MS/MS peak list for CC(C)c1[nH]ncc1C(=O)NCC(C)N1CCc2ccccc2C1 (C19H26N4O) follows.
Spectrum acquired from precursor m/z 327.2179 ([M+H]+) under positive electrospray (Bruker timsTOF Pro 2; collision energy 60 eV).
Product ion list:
{"ms2": [[69.046, 2, "C3H5N2+"], [81.045, 9, "C4H5N2+"], [92.050, 6, "C6H6N+"], [94.054, 2, "C5H6N2+"], [109.040, 16, "C5H5N2O+"], [109.076, 10, "C6H9N2+"], [119.061, 12, "C7H7N2+"], [121.040, 9, "C6H5N2O+"], [122.048, 13, "C6H6N2O+"], [137.071, 100, "C7H9N2O+"]]}
